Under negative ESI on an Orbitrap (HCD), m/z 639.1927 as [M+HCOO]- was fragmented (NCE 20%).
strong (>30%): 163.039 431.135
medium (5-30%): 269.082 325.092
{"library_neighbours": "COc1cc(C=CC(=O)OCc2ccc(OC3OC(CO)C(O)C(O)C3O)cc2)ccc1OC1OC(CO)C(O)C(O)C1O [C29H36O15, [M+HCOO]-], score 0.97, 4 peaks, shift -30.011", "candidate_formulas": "C28H34O14 (-0.6 ppm), C24H36ClF5N2O5S (-1.5 ppm), C29H38O9S2 (-2.1 ppm); 395 CHNOPSFCl formulas within 5 ppm", "formula": "C28H34O14", "diagnostic_ions": "163.039 = coumarate", "groups": "ester, alcohol, glycoside, benzene ring", "smiles": "OCC1OC(Oc2ccc(C=CC(=O)OCc3ccc(OC4OC(CO)C(O)C(O)C4O)cc3)cc2)C(O)C(O)C1O", "name": "Shancigusin I"}
